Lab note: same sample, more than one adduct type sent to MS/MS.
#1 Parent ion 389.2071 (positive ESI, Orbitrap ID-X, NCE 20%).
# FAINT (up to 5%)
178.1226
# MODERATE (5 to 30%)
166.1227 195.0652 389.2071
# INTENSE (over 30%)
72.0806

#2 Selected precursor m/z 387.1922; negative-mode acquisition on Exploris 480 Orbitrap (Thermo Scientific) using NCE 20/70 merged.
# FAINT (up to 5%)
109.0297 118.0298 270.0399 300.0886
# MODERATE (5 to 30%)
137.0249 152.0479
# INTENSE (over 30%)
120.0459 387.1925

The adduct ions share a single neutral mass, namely 388.1998 from 389.2071 as [M+H]+; 388.1995 from 387.1922 as [M-H]-.
Formula	C21H28N2O5
Fragments	from the [M+H]+ precursor, 195.0652 C10H11O4+, 166.1227 C10H16NO+, 72.0806 C4H10N+
Class	Benzenoids > Benzene and substituted derivatives > Benzoic acids and derivatives
Smiles	COc1cc(C(=O)NCc2ccc(OCCN(C)C)cc2)cc(OC)c1OC
Name	trimethobenzamide
